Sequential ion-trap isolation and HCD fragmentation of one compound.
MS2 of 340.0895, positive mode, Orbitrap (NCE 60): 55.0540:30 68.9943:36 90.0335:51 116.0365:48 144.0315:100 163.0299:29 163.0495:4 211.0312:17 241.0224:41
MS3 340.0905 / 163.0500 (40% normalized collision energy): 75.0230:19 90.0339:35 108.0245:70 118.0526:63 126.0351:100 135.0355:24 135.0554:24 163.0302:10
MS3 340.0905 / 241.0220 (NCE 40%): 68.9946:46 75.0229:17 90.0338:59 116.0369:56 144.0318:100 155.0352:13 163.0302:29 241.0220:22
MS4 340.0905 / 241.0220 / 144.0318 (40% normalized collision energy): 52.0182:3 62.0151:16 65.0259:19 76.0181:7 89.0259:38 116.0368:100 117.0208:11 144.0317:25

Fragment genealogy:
C15H13F3N3O3+, minus C5H9NO gives C10H4F3N2O2+, minus C2F3O gives C8H4N2O+
adduct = [M+H]+
formula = C15H12F3N3O3
smiles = FC(F)(F)c1nc(-c2cccc(C(=O)N3C4COCC3C4)c2)no1
